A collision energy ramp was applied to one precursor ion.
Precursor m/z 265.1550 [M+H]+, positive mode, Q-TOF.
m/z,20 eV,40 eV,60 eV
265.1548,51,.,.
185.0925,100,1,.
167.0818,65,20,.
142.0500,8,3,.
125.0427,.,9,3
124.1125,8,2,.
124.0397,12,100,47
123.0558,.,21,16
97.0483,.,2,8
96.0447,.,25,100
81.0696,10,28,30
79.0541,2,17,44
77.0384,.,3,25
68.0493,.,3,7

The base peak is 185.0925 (C8H13N2O3+) when the collision energy is low and 96.0447 (C5H6NO+) when it is high.
Assigned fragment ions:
185.0925 C8H13N2O3+; 167.0818 C8H11N2O2+; 124.0397 C6H6NO2+; 123.0558 C6H7N2O+; 96.0447 C5H6NO+; 81.0696 C6H9+; 79.0541 C6H7+; 77.0384 C6H5+
Composition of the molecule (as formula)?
C14H20N2O3
Structure, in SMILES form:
CCc1nc(C(=O)N2CCOC3(CCCC3)C2)co1
Identify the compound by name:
9-(2-ethyl-1,3-oxazole-4-carbonyl)-6-oxa-9-azaspiro[4.5]decane
